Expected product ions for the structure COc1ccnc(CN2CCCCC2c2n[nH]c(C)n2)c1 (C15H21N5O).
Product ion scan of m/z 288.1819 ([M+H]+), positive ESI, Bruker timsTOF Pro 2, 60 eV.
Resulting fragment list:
68.0505   0.12
82.0659   0.23
83.0735   0.17
92.0499   0.17
96.0813   0.18
110.0607   0.13
122.0606   0.77
123.0682   1.00
Collision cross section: 167.9
